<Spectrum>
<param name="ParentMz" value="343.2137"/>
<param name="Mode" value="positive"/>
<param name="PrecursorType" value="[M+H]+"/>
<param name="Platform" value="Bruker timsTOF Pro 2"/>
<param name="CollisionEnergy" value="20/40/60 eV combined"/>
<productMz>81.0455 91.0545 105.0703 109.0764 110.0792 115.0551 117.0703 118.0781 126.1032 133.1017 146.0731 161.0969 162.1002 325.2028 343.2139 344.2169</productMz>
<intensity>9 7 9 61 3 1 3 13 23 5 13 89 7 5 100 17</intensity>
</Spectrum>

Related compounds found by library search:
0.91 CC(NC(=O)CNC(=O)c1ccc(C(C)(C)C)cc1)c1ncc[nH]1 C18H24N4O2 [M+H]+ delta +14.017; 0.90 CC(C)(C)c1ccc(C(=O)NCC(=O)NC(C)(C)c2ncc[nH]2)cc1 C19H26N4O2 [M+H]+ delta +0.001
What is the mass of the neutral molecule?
342.2056
Which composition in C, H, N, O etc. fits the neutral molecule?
C19H26N4O2
Compound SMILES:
CCn1ccnc1CNC(=O)CNC(=O)c1ccc(C(C)(C)C)cc1
